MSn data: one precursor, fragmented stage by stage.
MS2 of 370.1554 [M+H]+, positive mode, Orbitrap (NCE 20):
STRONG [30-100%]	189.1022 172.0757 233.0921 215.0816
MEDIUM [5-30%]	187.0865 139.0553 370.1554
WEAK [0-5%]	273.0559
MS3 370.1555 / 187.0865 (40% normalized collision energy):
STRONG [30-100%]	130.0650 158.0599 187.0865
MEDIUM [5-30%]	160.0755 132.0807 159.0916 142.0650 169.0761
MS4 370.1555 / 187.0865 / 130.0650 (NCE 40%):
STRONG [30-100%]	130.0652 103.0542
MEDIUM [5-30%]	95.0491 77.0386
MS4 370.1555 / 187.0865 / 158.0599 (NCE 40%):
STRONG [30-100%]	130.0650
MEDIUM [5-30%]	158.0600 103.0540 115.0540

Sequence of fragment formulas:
C20H21FN3O3+, minus C9H10FNO2 gives C11H11N2O+, minus C2H3NO gives C9H8N+
C20H21FN3O3+, minus C9H10FNO2 gives C11H11N2O+, minus CH3N gives C10H8NO+
Q: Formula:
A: C20H20FN3O3
Q: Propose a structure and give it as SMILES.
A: C1N(C(=O)NCc2cc(F)cc(OC)c2)CCC12C(=O)Nc1ccccc12
